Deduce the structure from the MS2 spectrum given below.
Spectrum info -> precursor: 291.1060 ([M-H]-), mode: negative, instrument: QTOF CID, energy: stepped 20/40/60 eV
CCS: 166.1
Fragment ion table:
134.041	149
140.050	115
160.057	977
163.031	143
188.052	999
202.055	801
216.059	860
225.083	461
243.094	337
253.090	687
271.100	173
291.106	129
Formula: C14H14F2N4O
Smiles: c1cc(CN(C(=O)c2n[nH]nc2C)C2CC2)c(F)cc1F
